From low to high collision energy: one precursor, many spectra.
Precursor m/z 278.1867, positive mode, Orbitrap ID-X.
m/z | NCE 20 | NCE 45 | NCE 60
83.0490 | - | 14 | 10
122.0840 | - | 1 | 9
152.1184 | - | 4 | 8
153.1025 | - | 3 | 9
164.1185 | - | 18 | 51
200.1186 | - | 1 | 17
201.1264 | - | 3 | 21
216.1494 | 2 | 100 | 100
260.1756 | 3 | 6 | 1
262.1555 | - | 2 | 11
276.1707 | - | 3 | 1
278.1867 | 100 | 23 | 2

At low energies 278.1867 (C15H24N3O2+) dominates the spectrum; 216.1494 (C13H18N3+) does so at high energies.
1. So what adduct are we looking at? [M+H]+
2. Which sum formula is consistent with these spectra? C15H23N3O2
3. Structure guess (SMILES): Cc1cc(C(C)C)nc(N2CCC(CC(=O)O)CC2)n1
